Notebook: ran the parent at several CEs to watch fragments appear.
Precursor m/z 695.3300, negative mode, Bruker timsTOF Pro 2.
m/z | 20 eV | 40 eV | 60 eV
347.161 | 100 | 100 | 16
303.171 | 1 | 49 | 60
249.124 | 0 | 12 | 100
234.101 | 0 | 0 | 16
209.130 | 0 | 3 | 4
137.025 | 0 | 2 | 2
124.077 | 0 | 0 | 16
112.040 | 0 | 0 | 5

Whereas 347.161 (C18H23N2O5-) is the most intense fragment under gentle conditions, 249.124 (C13H17N2O3-) prevails under harsh ones.
adduct	[2M-H]-
fragments	347.161 C18H23N2O5-, 303.171 C17H23N2O3-, 249.124 C13H17N2O3-, 124.077 C7H10NO-
formula	C18H24N2O5
smiles	Cc1oc(CN(C)C(=O)C2CC(=O)N(C3CCCC3)C2)cc1C(=O)O
